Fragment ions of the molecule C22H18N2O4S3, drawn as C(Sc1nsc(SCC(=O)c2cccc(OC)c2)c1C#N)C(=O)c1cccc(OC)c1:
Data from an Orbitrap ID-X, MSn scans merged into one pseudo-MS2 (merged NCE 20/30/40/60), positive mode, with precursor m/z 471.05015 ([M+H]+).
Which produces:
51.02294 19
53.03853 5
54.04641 5
63.02291 15 C5H3+
64.03073 26 C5H4+
77.03853 60 C6H5+
78.04634 5 C6H6+
79.05415 7 C6H7+
91.05405 12 C7H7+
92.02564 60 C6H4O+
95.04908 37 C6H7O+
105.04465 11
107.04910 29 C7H7O+
121.06461 27 C8H9O+
125.05960 59
133.10094 4
135.04387 100 C8H7O2+
149.05954 10 C9H9O2+
334.99762 7 C14H11N2O2S3+
471.05070 11 C22H19N2O4S3+
